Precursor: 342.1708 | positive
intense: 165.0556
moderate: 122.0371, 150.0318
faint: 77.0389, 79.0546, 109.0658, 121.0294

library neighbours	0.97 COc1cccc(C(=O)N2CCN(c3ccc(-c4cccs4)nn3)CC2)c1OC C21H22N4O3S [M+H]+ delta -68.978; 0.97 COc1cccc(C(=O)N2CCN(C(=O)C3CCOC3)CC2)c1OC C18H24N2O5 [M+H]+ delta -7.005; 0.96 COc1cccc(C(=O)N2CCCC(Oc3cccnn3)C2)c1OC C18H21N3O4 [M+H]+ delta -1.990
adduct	[M+H]+
candidate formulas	C12H25ClFN5O3 (+1.5 ppm), C20H23NO4 (+2.4 ppm), C18H25F2NOS (+3.0 ppm), C14H28ClNO6 (+8.8 ppm); 40 CHNOPSFCl formulas within 10 ppm
formula	C20H23NO4
fragments	165.0556 C9H9O3+; 122.0371 C7H6O2+; 121.0294 C7H5O2+; 77.0389 C6H5+
diagnostic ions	77.0389 = phenyl
smiles	COc1cccc(C(=O)N2CCC(Oc3ccccc3)CC2)c1OC
instrument	Bruker timsTOF Pro 2
collision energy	40 eV
ccs	183.6
